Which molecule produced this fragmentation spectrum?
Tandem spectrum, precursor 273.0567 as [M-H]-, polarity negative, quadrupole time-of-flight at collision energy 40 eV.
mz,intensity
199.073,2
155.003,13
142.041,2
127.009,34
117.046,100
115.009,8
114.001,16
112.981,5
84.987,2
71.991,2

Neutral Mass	274.0637
Precursor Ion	C11H9N6OS-
Fragments	155.003 C4H3N4OS-; 127.009 C3H3N4S-; 117.046 C7H5N2-; 115.009 C2H3N4S-
Formula	C11H10N6OS
Groups	amide, aniline nitrogen, nitrile, thioether, benzene ring
Smiles	N#Cc1ccc(NC(=O)CSc2nnc(N)[nH]2)cc1
